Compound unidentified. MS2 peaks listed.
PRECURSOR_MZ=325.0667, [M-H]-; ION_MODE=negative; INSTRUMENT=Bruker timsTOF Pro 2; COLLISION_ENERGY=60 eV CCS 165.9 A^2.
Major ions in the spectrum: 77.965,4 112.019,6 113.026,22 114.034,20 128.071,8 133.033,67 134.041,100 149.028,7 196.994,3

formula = C14H15FN2O4S
smiles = CC1(C(=O)O)CCN(S(=O)(=O)c2c[nH]c3cccc(F)c23)C1
